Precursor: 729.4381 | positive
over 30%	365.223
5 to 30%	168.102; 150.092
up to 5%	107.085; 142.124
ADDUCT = [2M+H]+
FORMULA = C23H28N2O2
SMILES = O=C(NCCc1cccc(-c2ccccc2)c1)N1CC2CCC1C(CO)C2
INSTRUMENT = Bruker timsTOF Pro 2
COLLISION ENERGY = 20/40/60 eV combined
CCS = 261.3
